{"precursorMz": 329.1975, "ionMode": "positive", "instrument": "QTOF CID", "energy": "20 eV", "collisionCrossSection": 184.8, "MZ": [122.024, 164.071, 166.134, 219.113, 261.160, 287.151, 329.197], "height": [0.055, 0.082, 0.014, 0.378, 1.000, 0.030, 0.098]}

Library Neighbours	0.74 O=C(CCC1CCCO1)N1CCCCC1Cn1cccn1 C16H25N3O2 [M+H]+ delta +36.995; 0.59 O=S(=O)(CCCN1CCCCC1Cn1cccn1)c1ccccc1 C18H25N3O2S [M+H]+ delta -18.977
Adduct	[M+H]+
Candidate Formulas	C18H24N4O2 (+0.9 ppm), C11H29FN6S2 (+7.0 ppm), C18H29FO2S (+9.1 ppm); 30 CHNOPSFCl formulas within 10 ppm
Formula	C18H24N4O2
Fragments	287.151 C15H19N4O2+; 261.160 C15H21N2O2+; 219.113 C12H15N2O2+; 164.071 C9H10NO2+; 122.024 C6H4NO2+
Smiles	CC(C)Oc1ccc(C(=O)N2CCCCC2Cn2cccn2)cn1
